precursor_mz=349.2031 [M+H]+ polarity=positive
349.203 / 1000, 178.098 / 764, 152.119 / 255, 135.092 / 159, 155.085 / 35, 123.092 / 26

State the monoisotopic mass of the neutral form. 348.1950
Candidate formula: C21H24N4O
Precursor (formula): C21H25N4O+
Give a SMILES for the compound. c1c(CCNC(=O)N2CCC(c3cnn(C)c3)C2)ccc2ccccc12
Exam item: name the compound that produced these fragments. 3-(1-methyl-1H-pyrazol-4-yl)-N-[2-(naphthalen-2-yl)ethyl]pyrrolidine-1-carboxamide
MS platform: Bruker timsTOF Pro 2
Which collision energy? 20 eV
Collision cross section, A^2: 175.7
